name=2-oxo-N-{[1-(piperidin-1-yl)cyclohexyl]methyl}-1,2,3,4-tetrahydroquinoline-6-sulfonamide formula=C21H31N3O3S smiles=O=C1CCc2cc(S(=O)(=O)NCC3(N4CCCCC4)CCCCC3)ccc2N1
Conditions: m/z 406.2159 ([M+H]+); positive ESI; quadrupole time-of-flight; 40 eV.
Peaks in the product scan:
(210.0222,100) (86.0966,99) (146.0602,42) (162.0554,33) (95.0859,6) (212.0197,6) (118.0647,4) (321.1266,3) (239.0490,3).
